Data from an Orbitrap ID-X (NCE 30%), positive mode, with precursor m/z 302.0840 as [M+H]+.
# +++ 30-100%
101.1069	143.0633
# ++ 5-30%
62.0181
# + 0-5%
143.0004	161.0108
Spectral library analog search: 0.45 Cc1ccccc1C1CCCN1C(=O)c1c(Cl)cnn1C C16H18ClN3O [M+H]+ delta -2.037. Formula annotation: C11H16ClN5OS. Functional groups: amide, tertiary amine, piperazine, pyrazole, aryl chloride. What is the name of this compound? 4-chloro-1-methyl-N-[(4-methyl-1-piperazinyl)carbothioyl]-1H-pyrazole-3-carboxamide. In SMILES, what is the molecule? CN1CCN(C(=S)NC(=O)c2nn(C)cc2Cl)CC1.
